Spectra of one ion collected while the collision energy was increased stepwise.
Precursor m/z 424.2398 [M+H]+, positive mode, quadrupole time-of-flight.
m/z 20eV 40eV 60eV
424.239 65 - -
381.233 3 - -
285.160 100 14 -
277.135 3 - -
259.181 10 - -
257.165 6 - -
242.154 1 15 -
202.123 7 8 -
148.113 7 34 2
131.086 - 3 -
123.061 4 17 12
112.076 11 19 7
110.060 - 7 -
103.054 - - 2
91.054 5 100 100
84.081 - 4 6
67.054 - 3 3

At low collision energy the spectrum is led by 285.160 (C17H21N2O2+); at high energy, 91.054 (C7H7+) takes over.
fragments	285.160 C17H21N2O2+; 242.154 C16H20NO+; 123.061 C8H8F+; 112.076 C6H10NO+; 91.054 C7H7+
formula	C25H30FN3O2
smiles	Cc1cccc(F)c1CNC(=O)N1CCC(C(=O)N(Cc2ccccc2)C2CC2)CC1
